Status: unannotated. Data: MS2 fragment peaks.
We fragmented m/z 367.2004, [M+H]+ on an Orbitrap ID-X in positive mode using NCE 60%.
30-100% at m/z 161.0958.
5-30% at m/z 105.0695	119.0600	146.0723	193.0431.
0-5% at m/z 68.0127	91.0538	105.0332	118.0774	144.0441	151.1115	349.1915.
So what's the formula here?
C22H26N2O3
Q: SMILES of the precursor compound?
COc1ccc(NC(=O)c2ccc(C(C)(C)C)cc2)cc1N1CCCC1=O
